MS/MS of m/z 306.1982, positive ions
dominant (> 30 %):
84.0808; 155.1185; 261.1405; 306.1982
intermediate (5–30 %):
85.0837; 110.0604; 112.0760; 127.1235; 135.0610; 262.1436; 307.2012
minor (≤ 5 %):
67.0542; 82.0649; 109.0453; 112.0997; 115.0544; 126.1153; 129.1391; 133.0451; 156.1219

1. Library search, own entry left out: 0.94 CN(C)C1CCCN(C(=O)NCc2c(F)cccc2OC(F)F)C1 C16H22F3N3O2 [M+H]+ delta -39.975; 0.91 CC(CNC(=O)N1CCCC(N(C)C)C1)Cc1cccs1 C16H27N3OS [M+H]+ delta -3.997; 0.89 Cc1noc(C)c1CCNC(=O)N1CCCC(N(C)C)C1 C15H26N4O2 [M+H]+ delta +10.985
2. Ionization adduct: [M+H]+
3. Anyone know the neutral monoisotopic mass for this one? 305.1903
4. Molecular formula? C17H24FN3O
5. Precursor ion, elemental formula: C17H25FN3O+
6. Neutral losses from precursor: C2H7N (dimethylamine or ethylamine) to 261.1405
7. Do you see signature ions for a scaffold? 109.0453 = fluorobenzyl; 84.0808 = tetrahydropyridinium (piperidine type)
8. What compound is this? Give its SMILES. CN(C)C1CCCN(C(=O)NC2CC2c2ccc(F)cc2)C1
9. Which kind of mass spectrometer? Bruker timsTOF Pro 2
10. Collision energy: stepped 20/40/60 eV
11. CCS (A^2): 176.6
